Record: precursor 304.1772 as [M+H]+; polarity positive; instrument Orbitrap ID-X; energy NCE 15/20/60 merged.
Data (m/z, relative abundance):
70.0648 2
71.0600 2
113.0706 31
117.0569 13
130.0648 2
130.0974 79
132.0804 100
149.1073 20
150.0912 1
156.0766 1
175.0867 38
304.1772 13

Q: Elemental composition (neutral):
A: C15H21N5O2
Q: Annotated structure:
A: O=C(NCCN1CCNC1=O)NC1CCCc2cccnc21
